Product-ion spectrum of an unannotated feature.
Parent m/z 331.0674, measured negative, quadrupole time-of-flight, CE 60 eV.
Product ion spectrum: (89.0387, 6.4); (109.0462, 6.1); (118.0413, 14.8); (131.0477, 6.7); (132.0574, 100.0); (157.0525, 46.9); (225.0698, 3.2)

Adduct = [M-H]-
Formula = C15H13FN4O2S
Smiles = Cc1ccc(S(=O)(=O)Nc2cccnc2-n2cccn2)cc1F
